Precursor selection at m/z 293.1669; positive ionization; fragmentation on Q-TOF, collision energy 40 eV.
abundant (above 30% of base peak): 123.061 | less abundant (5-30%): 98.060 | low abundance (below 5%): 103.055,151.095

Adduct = [M+H]+
Candidate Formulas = C14H26FO3P (-2.5 ppm), C15H26ClFO2 (-3.1 ppm), C16H21FN2O2 (+3.1 ppm), C13H25FN2O2S (-8.4 ppm), C11H19F3N6 (-9.3 ppm); 15 CHNOPSFCl formulas within 10 ppm
Formula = C16H21FN2O2
Smiles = c1cc(C)c(F)cc1C(CC)NC(=O)C1CCCC(=O)N1
